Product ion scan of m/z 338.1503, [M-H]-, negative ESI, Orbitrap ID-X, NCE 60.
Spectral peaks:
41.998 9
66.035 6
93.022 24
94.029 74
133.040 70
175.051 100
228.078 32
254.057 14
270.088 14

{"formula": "C19H21N3O3", "smiles": "CC(=O)Nc1cccc(NC(=O)c2ccnc(OC3CCCC3)c2)c1"}
